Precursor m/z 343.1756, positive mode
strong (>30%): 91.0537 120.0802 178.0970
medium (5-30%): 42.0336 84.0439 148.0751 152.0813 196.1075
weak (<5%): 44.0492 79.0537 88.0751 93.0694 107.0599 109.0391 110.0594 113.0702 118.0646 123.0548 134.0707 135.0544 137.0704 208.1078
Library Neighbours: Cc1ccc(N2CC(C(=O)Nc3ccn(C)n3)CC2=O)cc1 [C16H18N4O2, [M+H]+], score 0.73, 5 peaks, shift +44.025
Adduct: [M+H]+
Neutral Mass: 342.1692
Formula: C18H22N4O3
Fragments: 178.0970 C9H12N3O+, 152.0813 C7H10N3O+, 148.0751 C9H10NO+, 120.0802 C8H10N+, 91.0537 C7H7+
Class: Anilides
Groups: amide; benzene ring; morpholine; pyrimidine
Smiles: Cc1cc(=O)n(CC(=O)N(C)c2ccccc2)c(N2CCOCC2)n1
Name: N-METHYL-2-[4-METHYL-2-(MORPHOLIN-4-YL)-6-OXO-1,6-DIHYDROPYRIMIDIN-1-YL]-N-PHENYLACETAMIDE
Instrument: Orbitrap ID-X
Collision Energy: NCE 60
